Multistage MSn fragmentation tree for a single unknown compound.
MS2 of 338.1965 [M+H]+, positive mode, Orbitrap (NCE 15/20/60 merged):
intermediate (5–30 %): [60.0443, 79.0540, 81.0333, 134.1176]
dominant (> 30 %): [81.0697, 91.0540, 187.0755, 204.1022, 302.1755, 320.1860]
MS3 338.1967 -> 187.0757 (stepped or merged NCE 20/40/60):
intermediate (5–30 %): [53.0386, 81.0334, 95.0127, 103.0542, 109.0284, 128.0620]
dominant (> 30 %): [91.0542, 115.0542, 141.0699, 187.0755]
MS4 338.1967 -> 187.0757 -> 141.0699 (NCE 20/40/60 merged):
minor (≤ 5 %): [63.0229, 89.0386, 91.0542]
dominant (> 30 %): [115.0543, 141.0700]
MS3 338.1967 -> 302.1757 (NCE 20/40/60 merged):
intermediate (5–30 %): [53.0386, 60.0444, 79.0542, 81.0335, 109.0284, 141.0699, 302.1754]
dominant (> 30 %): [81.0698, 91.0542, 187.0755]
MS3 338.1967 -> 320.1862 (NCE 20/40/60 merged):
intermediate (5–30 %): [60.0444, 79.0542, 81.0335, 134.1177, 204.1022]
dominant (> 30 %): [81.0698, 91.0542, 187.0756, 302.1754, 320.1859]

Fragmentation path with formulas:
C18H28NO5+ -(C6H17NO3)-> C12H11O2+ -(CH2O2)-> C11H9+
C18H28NO5+ -(H4O2)-> C18H24NO3+
C18H28NO5+ -(H2O)-> C18H26NO4+
What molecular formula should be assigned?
C18H27NO5
Output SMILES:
CC(C)(O)CC(CO)NC(=O)CC(O)CC(=O)Cc1ccccc1
